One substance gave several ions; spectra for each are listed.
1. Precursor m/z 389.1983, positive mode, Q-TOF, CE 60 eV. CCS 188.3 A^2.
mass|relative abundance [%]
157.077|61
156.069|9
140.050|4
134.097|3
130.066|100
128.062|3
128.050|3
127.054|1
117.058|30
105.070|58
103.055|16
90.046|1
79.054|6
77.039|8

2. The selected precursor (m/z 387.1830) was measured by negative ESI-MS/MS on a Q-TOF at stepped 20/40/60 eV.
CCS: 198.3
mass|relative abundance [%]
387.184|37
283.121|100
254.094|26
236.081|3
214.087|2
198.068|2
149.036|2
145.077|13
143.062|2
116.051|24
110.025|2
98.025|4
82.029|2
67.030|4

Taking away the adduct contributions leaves 388.1910 from 389.1983 as [M+H]+, 388.1903 from 387.1830 as [M-H]-.
FORMULA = C23H24N4O2
FRAGMENTS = from the [M-H]- precursor, 283.121 C15H15N4O2-; 254.094 C14H12N3O2-; 145.077 C9H9N2-; 116.051 C8H6N-; 98.025 C4H4NO2-
SMILES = O=C(NCc1ccccc1-n1cccn1)C1CC(=O)N(CCc2ccccc2)C1
NAME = 5-oxo-1-(2-phenylethyl)-N-{[2-(1H-pyrazol-1-yl)phenyl]methyl}pyrrolidine-3-carboxamide
